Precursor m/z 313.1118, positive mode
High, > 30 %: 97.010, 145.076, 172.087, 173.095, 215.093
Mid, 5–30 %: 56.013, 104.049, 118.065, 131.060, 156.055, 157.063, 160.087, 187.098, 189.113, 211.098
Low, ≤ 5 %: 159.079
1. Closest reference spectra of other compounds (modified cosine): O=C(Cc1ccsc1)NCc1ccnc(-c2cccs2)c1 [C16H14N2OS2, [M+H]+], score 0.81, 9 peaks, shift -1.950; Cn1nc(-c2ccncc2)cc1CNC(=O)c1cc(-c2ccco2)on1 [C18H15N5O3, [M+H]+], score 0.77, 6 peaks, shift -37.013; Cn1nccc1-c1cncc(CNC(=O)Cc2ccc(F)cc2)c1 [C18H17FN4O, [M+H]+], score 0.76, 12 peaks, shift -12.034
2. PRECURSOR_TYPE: [M+H]+
3. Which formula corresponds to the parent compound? C16H16N4OS
4. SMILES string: n1(C)cc(-c2cncc(CNC(=O)Cc3ccsc3)c2)cn1
5. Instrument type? Orbitrap ID-X
6. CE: 60% (normalized)
